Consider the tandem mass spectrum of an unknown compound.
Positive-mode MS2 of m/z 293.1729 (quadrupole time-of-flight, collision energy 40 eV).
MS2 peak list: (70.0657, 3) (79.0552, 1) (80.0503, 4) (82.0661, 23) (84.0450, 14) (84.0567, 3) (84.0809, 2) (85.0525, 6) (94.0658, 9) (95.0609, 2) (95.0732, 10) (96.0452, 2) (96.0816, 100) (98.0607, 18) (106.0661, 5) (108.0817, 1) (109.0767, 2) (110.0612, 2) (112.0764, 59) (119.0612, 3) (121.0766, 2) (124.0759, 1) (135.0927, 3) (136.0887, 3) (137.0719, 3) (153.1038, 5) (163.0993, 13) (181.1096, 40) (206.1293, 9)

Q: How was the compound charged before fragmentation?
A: [M+H]+
Q: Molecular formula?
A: C13H20N6O2
Q: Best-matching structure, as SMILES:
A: CCCc1nc(CN2CCC(O)(Cn3ccnn3)C2)no1
